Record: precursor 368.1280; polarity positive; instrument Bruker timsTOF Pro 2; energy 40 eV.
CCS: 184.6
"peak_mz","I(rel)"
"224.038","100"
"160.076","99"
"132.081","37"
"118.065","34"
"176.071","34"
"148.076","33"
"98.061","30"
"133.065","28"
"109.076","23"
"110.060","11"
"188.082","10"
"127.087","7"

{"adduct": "[M+H]+", "formula": "C16H21N3O5S", "smiles": "NC(=O)C1(O)CCN(S(=O)(=O)c2ccc3c(c2)CCCC(=O)N3)CC1", "name": "4-hydroxy-1-[(2-oxo-2,3,4,5-tetrahydro-1H-1-benzazepin-7-yl)sulfonyl]piperidine-4-carboxamide"}
